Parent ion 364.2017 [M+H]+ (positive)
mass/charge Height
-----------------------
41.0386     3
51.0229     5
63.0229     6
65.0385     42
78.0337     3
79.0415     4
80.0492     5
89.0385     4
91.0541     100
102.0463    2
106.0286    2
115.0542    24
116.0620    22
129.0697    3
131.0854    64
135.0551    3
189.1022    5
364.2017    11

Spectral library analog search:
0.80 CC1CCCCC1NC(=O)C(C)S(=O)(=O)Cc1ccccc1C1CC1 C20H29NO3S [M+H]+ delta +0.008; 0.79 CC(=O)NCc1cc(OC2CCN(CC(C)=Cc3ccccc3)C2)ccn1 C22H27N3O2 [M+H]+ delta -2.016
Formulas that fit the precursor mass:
C22H25N3O2 (-0.7 ppm), C19H29ClF3N (+1.0 ppm), C17H26ClN7 (+1.7 ppm), C15H30F4NO2P (-1.7 ppm), C9H24F3N9O3 (-2.7 ppm); 21 CHNOPSFCl formulas within 5 ppm
From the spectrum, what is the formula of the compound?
C22H25N3O2
Structure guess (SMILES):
C(=O)(NC1CCN(C(=O)c2ccncc2)CC1)C1(c2ccccc2C)CC1
Which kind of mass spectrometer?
Orbitrap ID-X, MSn scans merged into one pseudo-MS2
Energy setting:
stepped or merged NCE 20/30/40/60
